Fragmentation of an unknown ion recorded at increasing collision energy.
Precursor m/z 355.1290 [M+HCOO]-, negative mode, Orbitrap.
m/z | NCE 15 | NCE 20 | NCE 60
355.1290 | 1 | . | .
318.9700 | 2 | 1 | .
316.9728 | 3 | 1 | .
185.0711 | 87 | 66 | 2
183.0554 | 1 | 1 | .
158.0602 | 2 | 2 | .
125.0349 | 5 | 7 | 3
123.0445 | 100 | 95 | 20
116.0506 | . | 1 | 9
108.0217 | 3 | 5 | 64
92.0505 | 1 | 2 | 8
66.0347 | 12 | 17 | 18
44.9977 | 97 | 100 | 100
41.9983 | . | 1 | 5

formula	C18H18N2O3
smiles	COc1ccccc1OCC#CCNC(=O)Nc1ccccc1
